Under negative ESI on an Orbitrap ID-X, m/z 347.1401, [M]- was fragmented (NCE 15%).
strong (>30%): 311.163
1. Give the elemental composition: C18H22ClN3O2
